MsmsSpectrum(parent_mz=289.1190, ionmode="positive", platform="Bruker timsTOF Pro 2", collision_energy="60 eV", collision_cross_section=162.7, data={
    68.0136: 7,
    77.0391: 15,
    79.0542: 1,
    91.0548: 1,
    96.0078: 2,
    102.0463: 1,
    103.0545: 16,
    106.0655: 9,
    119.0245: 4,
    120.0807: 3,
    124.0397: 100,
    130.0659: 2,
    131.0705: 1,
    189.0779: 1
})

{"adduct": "[M+H]+", "formula": "C15H16N2O4", "smiles": "CCc1ocnc1C(=O)Nc1cccc(CCC(=O)O)c1"}
